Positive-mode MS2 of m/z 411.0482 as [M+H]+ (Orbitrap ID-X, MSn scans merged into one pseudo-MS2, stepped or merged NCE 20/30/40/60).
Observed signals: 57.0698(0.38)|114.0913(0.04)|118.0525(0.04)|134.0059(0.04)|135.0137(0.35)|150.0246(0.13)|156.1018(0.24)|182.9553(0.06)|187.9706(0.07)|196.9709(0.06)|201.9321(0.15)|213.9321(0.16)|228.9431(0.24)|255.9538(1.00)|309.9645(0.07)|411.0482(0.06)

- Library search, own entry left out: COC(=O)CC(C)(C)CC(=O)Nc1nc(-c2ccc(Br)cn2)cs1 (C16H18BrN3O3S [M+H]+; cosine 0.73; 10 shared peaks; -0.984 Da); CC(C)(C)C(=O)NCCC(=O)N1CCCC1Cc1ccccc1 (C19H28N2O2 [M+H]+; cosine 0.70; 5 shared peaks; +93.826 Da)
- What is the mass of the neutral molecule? 410.0412
- Elemental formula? C16H19BrN4O2S
- Ion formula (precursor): C16H20BrN4O2S+
- Major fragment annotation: 309.9645 C11H9BrN3OS+; 255.9538 C8H7BrN3S+; 156.1018 C8H14NO2+; 114.0913 C6H12NO+; 57.0698 C4H9+
- Precursor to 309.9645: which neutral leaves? C5H11NO
- What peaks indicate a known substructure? 57.0698 = butyl cation
- Which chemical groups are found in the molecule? amide, pyridine, thiazole, aryl bromide
- Structural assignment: CC(C)(C)C(=O)NCCC(=O)Nc1nc(-c2ccc(Br)cn2)cs1
